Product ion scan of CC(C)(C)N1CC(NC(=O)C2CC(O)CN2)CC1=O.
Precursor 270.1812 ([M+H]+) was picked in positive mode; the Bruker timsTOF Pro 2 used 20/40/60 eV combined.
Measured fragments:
strong (>30%): 86.0607 214.1194 270.1817
medium (5-30%): 68.0499 84.0449 131.0820 140.1077
weak (<5%): 129.0664 157.1344
CCS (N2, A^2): 164.3
